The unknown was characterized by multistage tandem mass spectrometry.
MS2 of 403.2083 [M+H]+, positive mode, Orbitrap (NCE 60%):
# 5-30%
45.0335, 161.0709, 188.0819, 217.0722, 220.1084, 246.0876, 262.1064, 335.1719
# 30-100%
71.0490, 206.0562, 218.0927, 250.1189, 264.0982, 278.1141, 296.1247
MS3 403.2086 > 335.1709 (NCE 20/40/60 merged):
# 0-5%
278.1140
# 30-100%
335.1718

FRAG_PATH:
C19H27N6O4+ -(C3H4N2)-> C16H23N4O4+
What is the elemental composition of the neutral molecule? C19H26N6O4
Give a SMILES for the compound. COCCCn1c(C(=O)NCCCn2ccnc2)cc2c(=O)n(C)c(=O)n(C)c21
